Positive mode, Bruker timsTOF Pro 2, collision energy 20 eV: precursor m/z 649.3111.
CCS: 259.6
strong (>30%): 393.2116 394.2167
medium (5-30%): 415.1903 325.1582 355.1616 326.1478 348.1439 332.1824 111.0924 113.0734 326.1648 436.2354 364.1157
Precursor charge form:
[2M+H]+
Exact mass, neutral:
324.1508
Elemental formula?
C16H24N2O3S
Putative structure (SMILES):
CC1CN(S(=O)(=O)c2ccc(C(C)(C)C)cc2)CC1C(N)=O
Which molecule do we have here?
(3S,4S)-1-(4-tert-butylbenzenesulfonyl)-4-methylpyrrolidine-3-carboxamide
